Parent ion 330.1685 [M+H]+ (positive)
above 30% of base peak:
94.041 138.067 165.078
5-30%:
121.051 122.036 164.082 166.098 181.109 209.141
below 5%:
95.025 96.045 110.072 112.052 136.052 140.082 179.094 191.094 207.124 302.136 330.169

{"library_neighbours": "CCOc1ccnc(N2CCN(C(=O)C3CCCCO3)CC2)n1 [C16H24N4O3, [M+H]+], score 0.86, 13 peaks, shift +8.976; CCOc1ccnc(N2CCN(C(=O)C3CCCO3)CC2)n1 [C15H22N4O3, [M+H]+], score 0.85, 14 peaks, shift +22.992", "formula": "C15H19N7O2", "fragments": "165.078 C7H9N4O+; 138.067 C6H8N3O+; 94.041 C4H4N3+", "smiles": "CCOc1ccnc(N2CCN(C(=O)c3nccnc3N)CC2)n1", "instrument": "Bruker timsTOF Pro 2", "collision_energy": "40 eV"}
